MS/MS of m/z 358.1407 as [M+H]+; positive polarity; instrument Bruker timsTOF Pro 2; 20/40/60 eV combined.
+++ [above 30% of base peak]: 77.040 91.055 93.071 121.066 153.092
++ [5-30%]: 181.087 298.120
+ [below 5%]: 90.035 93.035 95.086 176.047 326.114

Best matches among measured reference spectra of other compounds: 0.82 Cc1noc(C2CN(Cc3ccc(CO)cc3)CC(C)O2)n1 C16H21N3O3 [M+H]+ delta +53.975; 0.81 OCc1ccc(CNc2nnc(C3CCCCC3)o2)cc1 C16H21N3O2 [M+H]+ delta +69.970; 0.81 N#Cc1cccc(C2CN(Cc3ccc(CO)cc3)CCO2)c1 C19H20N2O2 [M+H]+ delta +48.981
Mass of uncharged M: 357.1325
Formulas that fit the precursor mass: C18H19N3O5 (+2.7 ppm), C13H25FNO7P (-5.2 ppm), C10H22Cl2FN9 (-7.0 ppm); 71 CHNOPSFCl formulas within 10 ppm
Proposed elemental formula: C18H19N3O5
Annotate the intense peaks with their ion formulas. 298.120 C16H16N3O3+, 181.087 C10H13O3+, 153.092 C9H13O2+, 121.066 C8H9O+, 93.071 C7H9+, 91.055 C7H7+, 77.040 C6H5+
Connectivity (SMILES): c1(-c2noc(=O)[nH]2)cccc(NC(=O)C2(C(=O)OC)CC3(CCC3)C2)c1
